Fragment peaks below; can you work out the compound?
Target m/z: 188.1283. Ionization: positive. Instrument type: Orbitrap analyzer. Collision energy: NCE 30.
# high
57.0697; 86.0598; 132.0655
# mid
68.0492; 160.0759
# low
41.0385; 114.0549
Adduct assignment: [M+H]+. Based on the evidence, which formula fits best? C9H17NO3. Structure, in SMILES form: CC(C)(C)OC1CNC(C(=O)O)C1. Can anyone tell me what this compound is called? H-Hyp(tBu)-OH.
